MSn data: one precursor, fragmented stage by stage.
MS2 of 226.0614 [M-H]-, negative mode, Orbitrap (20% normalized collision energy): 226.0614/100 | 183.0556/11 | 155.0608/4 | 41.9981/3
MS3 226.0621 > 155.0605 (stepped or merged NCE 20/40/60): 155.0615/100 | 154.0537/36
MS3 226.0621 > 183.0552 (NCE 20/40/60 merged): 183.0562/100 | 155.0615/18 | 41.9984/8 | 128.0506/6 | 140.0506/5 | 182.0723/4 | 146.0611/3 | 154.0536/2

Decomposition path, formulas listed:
C12H8N3O2- -(C2HNO2)-> C10H7N2-
C12H8N3O2- -(CHNO)-> C11H7N2O-
1. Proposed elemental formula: C12H9N3O2
2. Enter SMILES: O=c1[nH]c(O)c(C=C2C=Nc3ccccc32)[nH]1
